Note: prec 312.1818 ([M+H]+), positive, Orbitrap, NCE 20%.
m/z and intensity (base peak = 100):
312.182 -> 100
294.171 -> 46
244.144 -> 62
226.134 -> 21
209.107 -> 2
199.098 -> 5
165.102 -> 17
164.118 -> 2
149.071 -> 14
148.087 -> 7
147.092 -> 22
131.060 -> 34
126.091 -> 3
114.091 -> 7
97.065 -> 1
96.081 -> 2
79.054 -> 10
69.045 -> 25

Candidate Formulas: C17H21N5O (-0.3 ppm), C13H26FNO6 (+0.3 ppm), C9H25N7O3S (+1.8 ppm), C14H30FNOS2 (-2.4 ppm); 10 CHNOPSFCl formulas within 5 ppm
Formula: C17H21N5O
Groups: alcohol, secondary amine, pyridine, pyrazole
Smiles: OC1CC(Cn2cccn2)CC1NCc1cc2ccccn2n1
